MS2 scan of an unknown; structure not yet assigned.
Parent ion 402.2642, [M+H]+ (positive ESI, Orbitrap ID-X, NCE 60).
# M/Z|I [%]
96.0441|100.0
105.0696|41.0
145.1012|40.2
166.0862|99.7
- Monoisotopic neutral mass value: 401.2566
- What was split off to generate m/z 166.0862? C15H24O2
- What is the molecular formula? C24H35NO4
- How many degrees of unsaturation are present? 8
- Elucidated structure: CC1=CC2C3C4OC(C)(CCC4O)C3CC(=O)C23C(=O)NC(CC(C)C)C3C1C
